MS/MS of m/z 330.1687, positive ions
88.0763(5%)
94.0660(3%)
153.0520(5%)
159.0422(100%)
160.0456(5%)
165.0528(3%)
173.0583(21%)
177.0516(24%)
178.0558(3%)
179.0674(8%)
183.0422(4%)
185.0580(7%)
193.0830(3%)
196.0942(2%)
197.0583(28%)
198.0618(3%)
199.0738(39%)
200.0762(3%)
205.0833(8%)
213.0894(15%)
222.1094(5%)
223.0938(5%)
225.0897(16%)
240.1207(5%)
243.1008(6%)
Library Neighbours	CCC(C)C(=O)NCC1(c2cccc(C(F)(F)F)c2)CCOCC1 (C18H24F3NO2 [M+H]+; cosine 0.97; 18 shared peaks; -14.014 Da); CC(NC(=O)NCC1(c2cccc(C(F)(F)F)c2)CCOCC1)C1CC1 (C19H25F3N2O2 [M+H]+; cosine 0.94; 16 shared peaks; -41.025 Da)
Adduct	[M+H]+
Neutral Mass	329.1603
Candidate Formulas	C17H22F3NO2 (+3.5 ppm), C15H19N7O2 (+4.3 ppm), C13H29Cl2N3O2 (-6.9 ppm), C10H19F4N7O (+8.2 ppm); 35 CHNOPSFCl formulas within 10 ppm
Formula	C17H22F3NO2
Fragments	199.0738 C11H10F3+, 197.0583 C11H8F3+, 177.0516 C11H7F2+, 173.0583 C9H8F3+, 159.0422 C8H6F3+
Groups	amide, benzene ring, trifluoromethyl
Smiles	CC(C)C(=O)NCC1(c2cccc(C(F)(F)F)c2)CCOCC1
Instrument	Bruker timsTOF Pro 2
Collision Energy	40 eV
Ccs	172.9
